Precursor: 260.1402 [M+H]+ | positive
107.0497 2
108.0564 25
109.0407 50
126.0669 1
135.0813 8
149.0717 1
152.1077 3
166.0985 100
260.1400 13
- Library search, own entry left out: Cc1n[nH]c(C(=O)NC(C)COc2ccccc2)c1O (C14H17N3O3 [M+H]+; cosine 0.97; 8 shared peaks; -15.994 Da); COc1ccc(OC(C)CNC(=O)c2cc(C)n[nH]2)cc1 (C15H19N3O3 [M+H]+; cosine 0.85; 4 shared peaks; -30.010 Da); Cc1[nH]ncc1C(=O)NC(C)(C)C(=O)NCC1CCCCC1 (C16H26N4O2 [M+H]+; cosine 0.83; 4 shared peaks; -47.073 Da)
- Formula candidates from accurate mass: C11H18FN3O3 (-1.1 ppm), C14H17N3O2 (+3.3 ppm), C13H22ClNO2 (-3.8 ppm), C7H14FN9O (+9.2 ppm), C11H21N3O2S (-9.7 ppm); 13 CHNOPSFCl formulas within 10 ppm
- Give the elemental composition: C14H17N3O2
- Assigned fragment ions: 166.0985 C8H12N3O+; 109.0407 C5H5N2O+; 108.0564 C5H6N3+
- In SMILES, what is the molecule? Cc1cc(C(=O)NC(C)COc2ccccc2)[nH]n1
- Instrument: Bruker timsTOF Pro 2
- Energy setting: 20 eV
- Collision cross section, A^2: 161.6
